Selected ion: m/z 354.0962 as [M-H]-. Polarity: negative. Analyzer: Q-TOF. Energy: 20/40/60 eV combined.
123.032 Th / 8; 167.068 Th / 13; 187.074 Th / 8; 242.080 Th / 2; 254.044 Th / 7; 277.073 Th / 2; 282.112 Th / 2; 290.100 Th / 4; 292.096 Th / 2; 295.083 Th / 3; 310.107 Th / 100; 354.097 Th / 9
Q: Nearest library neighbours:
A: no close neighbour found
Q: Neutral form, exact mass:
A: 355.1031
Q: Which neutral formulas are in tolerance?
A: C17H16F3NO4 (+0.9 ppm), C15H13F4N5O (-6.0 ppm), C12H23ClN3O5P (-8.2 ppm), C14H20F3NO4S (-8.6 ppm), C15H18FN3O4S (+9.2 ppm); 87 CHNOPSFCl formulas within 10 ppm
Q: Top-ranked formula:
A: C17H16F3NO4
Q: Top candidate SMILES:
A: CC(C)(CNC(=O)c1cc(C(=O)O)co1)c1ccc(C(F)(F)F)cc1
